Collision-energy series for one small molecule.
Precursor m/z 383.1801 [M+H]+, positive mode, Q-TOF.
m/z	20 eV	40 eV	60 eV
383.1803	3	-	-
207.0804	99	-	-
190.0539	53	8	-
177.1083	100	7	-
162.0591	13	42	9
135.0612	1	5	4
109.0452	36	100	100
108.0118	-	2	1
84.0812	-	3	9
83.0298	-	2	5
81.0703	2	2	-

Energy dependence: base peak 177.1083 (C12H14F+) at low CE -> 109.0452 (C7H6F+) at high CE.
Which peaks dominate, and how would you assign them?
190.0539 C7H12NO3S+, 177.1083 C12H14F+, 162.0591 C6H12NO2S+, 109.0452 C7H6F+
What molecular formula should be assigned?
C19H27FN2O3S
SMILES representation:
Fc1ccc(C(NC(=O)C2CCCN(S(C)(=O)=O)C2)C2CCCC2)cc1
